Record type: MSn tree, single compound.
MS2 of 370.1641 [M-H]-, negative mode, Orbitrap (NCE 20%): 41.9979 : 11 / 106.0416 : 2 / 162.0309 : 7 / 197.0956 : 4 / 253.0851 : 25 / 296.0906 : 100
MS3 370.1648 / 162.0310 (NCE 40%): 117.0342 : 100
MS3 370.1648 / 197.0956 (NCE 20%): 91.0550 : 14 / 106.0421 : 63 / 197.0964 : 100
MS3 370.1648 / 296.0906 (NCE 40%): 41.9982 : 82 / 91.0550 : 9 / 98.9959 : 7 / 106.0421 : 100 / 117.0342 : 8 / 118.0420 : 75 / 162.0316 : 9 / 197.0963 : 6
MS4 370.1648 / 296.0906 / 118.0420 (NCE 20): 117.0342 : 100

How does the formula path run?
C21H24NO5-, minus C12H18NO2 gives C9H6O3-
C21H24NO5-, minus C4H10O gives C17H14NO4-, minus C9H8NO3 gives C8H6O-
Q: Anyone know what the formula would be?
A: C21H25NO5
Q: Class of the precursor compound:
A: Organic acids and derivatives > Carboxylic acids and derivatives > Amino acids, peptides, and analogues
Q: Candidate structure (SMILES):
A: CC(C)(C)OC(=O)NC(Cc1ccc(OCc2ccccc2)cc1)C(=O)O
Q: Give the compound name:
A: Boc-Tyr(Bzl)-OH
